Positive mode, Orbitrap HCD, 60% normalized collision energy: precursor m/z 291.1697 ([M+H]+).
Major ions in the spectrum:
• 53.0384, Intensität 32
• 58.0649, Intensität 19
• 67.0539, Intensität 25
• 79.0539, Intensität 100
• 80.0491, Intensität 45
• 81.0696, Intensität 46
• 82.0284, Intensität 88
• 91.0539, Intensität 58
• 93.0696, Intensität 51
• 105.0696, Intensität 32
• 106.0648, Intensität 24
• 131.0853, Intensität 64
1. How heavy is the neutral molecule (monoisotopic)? 290.1630
2. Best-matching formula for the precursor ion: C16H23N2O3+
3. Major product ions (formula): 131.0853 C10H11+; 82.0284 C4H4NO+; 79.0539 C6H7+
4. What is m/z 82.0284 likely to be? C4H4NO+
5. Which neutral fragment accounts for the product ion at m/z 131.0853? C6H12N2O3
6. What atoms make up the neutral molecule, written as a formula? C16H22N2O3
7. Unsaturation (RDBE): 7
8. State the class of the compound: Lipids and lipid-like molecules > Fatty Acyls > Fatty amides
9. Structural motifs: amide; alcohol
10. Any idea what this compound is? Phthoxazolin
11. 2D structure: CC(=CC=CC=CCc1cnco1)C(O)C(C)(C)C(N)=O
